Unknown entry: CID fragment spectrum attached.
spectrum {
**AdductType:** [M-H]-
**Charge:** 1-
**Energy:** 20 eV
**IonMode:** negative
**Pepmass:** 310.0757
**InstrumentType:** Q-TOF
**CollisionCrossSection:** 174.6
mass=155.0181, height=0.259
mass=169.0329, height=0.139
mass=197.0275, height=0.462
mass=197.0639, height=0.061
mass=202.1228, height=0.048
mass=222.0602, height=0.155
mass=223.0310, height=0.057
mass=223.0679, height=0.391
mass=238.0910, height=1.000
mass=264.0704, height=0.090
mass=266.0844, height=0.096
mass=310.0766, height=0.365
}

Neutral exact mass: 311.0827. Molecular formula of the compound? C14H17NO5S. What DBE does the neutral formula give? 7. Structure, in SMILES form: CC(C(=O)O)N(C(=O)c1ccc(S(C)(=O)=O)cc1)C1CC1.
